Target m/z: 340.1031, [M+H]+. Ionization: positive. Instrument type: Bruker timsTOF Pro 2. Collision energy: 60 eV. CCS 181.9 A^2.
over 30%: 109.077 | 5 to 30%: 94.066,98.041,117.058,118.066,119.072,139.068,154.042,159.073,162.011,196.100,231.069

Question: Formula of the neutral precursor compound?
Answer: C16H16ClF2N3O
Question: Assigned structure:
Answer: Cc1nn(C(F)F)c(C)c1CC(=O)N1CCc2c(Cl)cccc21
